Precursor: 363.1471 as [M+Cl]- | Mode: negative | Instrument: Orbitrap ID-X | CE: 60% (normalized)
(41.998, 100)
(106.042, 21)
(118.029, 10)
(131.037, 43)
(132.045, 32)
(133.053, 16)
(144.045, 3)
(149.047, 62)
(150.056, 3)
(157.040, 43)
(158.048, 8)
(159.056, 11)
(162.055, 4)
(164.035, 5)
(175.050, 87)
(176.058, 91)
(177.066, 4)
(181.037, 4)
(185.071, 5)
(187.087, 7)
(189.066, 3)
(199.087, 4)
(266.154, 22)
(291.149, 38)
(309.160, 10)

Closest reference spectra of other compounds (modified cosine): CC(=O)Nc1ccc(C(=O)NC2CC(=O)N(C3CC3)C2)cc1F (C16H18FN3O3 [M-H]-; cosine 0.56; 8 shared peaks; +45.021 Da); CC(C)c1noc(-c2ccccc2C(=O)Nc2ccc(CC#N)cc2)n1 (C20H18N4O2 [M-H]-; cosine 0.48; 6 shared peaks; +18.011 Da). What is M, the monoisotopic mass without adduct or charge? 328.1787. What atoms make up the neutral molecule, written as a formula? C19H24N2O3. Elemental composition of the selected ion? C19H24ClN2O3-. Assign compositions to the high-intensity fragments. 291.149 C19H19N2O-; 266.154 C18H20NO-; 176.058 C9H8N2O2-; 175.050 C9H7N2O2-; 159.056 C9H7N2O-; 157.040 C9H5N2O-; 132.045 C8H6NO-; 41.998 CNO-. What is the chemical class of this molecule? Benzenoids > Benzene and substituted derivatives > Benzoic acids and derivatives. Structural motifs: amide; phenol; alcohol; secondary amine; benzene ring. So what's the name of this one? labetalol. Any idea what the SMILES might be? c1ccccc1CCC(C)NCC(O)c1ccc(O)c(C(N)=O)c1.
